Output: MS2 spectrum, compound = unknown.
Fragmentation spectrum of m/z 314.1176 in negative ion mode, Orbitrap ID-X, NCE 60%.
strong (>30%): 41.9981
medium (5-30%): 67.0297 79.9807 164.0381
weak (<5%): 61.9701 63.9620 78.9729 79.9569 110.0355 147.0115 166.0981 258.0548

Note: [M-H]- assumed; M = 314.1176 + 1.0073 = 315.1249 Da.
Formula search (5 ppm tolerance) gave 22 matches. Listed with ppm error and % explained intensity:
C13H21N3O4S -1.3 ppm, 100%
C8H22ClN7O2S +1.4 ppm, 93%
C14H14FN7O +1.6 ppm, 84%
C12H19FN5O2P -3.7 ppm, 84%
C10H22FN3O5S -4.9 ppm, 95%
Highest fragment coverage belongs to C13H21N3O4S, which deviates by -1.3 ppm and has RDBE 5.
Proposed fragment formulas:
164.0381 C5H10NO3S-, loss of C8H10N2O
79.9807 H2NO2S-, loss of C13H18N2O2
79.9569 O3S-, loss of C13H20N3O
67.0297 C3H3N2-, loss of C10H17NO4S
41.9981 CNO-, loss of C12H20N2O3S; cyanate
Spectrum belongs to 1-tert-butyl-N-(oxane-3-sulfonyl)-1H-pyrazole-4-carboxamide (C13H21N3O4S); structure given as CC(C)(C)n1cc(C(=O)NS(=O)(=O)C2CCCOC2)cn1.
